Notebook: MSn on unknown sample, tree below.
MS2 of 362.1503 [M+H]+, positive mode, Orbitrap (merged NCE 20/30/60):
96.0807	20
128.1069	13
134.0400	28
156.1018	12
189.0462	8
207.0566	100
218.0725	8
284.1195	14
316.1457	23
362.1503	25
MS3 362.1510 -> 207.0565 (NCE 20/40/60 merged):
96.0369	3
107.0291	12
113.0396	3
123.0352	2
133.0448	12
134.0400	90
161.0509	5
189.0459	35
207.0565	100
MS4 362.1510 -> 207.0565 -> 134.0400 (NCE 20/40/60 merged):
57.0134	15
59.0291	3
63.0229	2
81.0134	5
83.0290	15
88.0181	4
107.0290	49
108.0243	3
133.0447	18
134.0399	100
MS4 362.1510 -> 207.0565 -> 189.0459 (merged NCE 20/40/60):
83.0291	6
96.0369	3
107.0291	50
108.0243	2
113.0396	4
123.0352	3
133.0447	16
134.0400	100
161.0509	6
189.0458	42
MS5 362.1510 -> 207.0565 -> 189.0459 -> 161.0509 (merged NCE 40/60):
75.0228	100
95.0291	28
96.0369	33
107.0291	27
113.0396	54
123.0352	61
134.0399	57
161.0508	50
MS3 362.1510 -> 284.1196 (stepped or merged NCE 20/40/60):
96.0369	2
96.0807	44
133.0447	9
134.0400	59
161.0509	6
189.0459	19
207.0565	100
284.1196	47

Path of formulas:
C18H21FN3O4+ -(C2H6O3)-> C16H15FN3O+
What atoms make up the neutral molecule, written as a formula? C18H20FN3O4
Assigned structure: N1(C(=O)c2cc(-c3ccc(F)cc3)n[nH]2)CCC(COC)(C(=O)O)CC1
